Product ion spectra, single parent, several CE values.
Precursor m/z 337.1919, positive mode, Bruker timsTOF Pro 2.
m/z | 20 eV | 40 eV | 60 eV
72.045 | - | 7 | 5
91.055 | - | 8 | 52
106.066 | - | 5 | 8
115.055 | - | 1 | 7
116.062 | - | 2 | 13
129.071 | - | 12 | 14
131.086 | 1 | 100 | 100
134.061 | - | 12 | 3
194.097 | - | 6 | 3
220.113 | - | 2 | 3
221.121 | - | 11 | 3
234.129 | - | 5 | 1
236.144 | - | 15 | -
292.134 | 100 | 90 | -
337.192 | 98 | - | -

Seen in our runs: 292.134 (C19H18NO2+) tops the low-energy scan, 131.086 (C10H11+) tops the high-energy scan.
1. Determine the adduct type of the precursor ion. [M+H]+
2. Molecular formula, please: C21H24N2O2
3. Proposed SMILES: Cc1ccc(C(=O)N(C)C)cc1NC(=O)C1CCCc2ccccc21
